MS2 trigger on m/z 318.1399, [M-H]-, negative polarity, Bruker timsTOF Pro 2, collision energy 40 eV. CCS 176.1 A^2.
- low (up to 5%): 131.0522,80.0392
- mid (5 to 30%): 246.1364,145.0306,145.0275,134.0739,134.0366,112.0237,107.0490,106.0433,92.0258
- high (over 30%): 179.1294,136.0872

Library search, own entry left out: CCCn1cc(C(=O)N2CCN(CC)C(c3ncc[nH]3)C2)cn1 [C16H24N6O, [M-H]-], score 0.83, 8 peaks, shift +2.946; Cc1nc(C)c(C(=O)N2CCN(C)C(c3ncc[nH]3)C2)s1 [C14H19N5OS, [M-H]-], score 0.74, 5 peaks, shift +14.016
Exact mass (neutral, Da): 319.1467
Which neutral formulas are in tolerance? C15H27ClNO2P (+1.2 ppm), C15H21N5OS (+1.6 ppm), C10H21F4N5S (+5.6 ppm), C7H17F4N9O (-6.4 ppm), C16H22N3O2P (+6.9 ppm); 31 CHNOPSFCl formulas within 10 ppm
Molecular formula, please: C15H21N5OS
What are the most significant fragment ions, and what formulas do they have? 179.1294 C9H15N4-, 136.0872 C7H10N3-, 112.0237 C5H6NS-
Elucidated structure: CCc1ncc(C(=O)N2CCN(CC)C(c3ncc[nH]3)C2)s1
